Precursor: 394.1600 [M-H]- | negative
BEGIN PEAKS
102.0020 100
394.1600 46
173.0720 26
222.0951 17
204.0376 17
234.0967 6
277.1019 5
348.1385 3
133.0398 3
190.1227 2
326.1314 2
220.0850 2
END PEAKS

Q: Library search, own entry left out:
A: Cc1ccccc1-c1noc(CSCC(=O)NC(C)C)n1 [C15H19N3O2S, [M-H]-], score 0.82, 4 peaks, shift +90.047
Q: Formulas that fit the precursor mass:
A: C14H27ClFN7OS (+0.6 ppm), C22H25N3O2S (+1.3 ppm), C12H23F2N9O2S (+2.3 ppm), C13H26ClN7O5 (-2.8 ppm), C14H29F4N3OS2 (-3.9 ppm); 98 CHNOPSFCl formulas within 10 ppm
Q: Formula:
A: C22H25N3O2S
Q: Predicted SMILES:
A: CCc1ccc(C(C)NC(=O)CSCc2nc(-c3ccccc3C)no2)cc1
Q: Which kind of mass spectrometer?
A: Bruker timsTOF Pro 2
Q: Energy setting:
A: stepped 20/40/60 eV
Q: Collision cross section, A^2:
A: 193.6
